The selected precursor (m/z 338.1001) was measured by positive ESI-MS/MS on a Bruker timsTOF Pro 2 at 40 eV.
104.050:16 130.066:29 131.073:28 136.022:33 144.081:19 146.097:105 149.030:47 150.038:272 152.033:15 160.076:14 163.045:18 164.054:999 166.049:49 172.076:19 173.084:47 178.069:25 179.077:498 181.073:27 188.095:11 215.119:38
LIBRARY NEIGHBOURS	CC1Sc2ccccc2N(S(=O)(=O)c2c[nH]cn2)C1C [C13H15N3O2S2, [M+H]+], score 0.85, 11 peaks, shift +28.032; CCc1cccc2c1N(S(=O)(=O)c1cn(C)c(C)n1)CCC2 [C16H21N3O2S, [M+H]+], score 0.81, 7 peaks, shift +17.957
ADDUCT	[M+H]+
FORMULA	C15H19N3O2S2
PRECURSOR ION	C15H20N3O2S2+
GROUPS	aniline nitrogen; sulfonamide; thioether; benzene ring; imidazole
SMILES	Cc1nc(S(=O)(=O)N2c3ccccc3SC(C)C2C)cn1C
NAME	4-[(1,2-dimethyl-1H-imidazol-4-yl)sulfonyl]-2,3-dimethyl-3,4-dihydro-2H-1,4-benzothiazine
